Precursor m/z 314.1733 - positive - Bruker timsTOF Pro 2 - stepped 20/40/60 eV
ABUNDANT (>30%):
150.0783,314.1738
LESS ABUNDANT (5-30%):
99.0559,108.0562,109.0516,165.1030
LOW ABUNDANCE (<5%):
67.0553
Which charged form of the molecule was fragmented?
[M+H]+
Best-matching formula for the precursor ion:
C15H20N7O+
Assigned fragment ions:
165.1030 C9H13N2O+; 150.0783 C6H8N5+; 99.0559 C4H7N2O+
Deduce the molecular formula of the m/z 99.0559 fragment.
C4H7N2O+
Neutral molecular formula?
C15H19N7O
Detected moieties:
aniline nitrogen, pyrimidine
Please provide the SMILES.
Cc1cc(NC2CCC(Cc3nnc(C)o3)C2)n2ncnc2n1
